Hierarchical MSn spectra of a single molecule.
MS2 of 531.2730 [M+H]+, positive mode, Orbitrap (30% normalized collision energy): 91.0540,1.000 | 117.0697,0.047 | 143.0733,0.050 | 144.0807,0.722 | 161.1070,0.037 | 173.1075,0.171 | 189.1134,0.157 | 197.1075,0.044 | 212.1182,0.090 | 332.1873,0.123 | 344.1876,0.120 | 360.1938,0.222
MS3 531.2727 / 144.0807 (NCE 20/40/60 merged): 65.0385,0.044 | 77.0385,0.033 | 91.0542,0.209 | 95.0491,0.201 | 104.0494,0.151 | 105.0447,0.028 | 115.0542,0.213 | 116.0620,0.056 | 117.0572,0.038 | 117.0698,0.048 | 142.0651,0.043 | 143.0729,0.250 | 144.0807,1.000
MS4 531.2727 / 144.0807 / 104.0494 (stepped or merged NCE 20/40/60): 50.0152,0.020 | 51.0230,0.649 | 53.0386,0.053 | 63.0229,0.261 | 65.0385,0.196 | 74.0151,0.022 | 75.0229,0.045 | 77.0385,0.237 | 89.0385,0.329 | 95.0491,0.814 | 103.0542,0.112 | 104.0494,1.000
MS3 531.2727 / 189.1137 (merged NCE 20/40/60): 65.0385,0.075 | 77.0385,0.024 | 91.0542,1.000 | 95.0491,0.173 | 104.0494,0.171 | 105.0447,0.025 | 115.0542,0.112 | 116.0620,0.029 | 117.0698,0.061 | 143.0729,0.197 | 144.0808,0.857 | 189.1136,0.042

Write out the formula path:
C30H31N10+, minus C20H18N6 gives C10H13N4+
Proposed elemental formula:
C30H30N10
Resolved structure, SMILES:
c1ccc(Cn2cc(CN(Cc3cn(Cc4ccccc4)nn3)Cc3cn(Cc4ccccc4)nn3)nn2)cc1
